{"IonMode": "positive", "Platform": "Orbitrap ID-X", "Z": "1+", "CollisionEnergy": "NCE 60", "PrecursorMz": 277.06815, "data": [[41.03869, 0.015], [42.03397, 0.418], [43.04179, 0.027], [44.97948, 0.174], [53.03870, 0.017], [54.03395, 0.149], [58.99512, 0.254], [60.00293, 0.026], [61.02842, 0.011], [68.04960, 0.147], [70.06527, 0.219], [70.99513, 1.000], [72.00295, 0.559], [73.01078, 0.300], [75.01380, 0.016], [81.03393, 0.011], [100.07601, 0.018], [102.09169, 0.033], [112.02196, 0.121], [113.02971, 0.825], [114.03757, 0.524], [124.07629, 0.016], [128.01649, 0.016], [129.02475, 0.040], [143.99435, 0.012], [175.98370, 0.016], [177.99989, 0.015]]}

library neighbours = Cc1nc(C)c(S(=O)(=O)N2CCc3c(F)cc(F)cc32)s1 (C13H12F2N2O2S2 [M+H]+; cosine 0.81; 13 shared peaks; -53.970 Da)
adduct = [M+H]+
formula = C10H16N2O3S2
smiles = COC1CCN(S(=O)(=O)c2sc(C)nc2C)C1
